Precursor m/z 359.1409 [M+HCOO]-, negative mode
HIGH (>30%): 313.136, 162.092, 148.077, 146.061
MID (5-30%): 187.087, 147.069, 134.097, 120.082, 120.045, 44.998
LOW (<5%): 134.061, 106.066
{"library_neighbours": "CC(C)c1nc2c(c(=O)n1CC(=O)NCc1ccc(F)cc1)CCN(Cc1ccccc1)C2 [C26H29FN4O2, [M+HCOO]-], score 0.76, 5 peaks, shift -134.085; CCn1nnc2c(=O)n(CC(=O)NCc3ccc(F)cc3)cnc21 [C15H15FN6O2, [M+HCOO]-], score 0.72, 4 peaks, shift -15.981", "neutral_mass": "314.1431", "formula": "C18H19FN2O2", "precursor_ion": "C19H20FN2O4-", "neutral_losses": "CH2O2 (formic acid from the adduct) to 313.136", "smiles": "O=C(COc1ccnc2c1CCCC2)NCc1ccccc1F", "instrument": "Orbitrap ID-X, MSn scans merged into one pseudo-MS2", "collision_energy": "merged NCE 15/20/40/60"}
